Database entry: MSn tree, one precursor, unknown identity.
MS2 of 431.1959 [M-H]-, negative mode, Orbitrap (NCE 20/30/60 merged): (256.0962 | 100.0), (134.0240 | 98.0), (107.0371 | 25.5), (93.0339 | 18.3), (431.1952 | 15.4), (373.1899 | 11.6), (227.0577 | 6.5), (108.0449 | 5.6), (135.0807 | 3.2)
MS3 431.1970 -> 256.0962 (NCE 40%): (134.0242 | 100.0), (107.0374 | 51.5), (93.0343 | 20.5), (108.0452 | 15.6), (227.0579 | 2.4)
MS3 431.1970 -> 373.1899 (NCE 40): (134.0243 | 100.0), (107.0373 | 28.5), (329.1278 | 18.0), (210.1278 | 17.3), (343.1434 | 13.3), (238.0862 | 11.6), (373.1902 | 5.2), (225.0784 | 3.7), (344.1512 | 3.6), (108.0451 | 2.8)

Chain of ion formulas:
C26H27N2O4- -(C11H13NO)-> C15H14NO3-
C26H27N2O4- -(C2H2O2)-> C24H25N2O2-
MolecularFormula: C26H28N2O4
Which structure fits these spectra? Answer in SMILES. CCOc1ccccc1NC(=O)c1ccc(OCC(=O)Nc2ccccc2C(C)C)cc1
